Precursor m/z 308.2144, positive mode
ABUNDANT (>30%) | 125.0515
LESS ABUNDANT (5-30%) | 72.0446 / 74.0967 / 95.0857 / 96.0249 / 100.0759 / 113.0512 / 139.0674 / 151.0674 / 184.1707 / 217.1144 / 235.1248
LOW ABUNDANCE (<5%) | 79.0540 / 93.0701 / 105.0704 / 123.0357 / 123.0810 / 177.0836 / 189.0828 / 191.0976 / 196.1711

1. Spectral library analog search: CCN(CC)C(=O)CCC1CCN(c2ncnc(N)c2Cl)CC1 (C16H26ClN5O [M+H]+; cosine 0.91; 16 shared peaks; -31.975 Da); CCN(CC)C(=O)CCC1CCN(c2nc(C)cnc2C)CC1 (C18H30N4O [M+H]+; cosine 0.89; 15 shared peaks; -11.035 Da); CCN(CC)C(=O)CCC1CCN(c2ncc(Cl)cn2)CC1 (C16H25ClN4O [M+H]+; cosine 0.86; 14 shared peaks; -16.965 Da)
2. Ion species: [M+H]+
3. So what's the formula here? C17H26FN3O
4. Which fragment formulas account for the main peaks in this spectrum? 235.1248 C13H16FN2O+, 217.1144 C13H14FN2+, 125.0515 C6H6FN2+, 100.0759 C5H10NO+, 74.0967 C4H12N+
5. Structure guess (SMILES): N1(c2ncccc2F)CCC(CCC(=O)N(CC)CC)CC1
6. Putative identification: N,N-diethyl-3-[1-(3-fluoropyridin-2-yl)piperidin-4-yl]propanamide
7. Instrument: Bruker timsTOF Pro 2
8. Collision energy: 40 eV
9. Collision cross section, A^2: 168.5
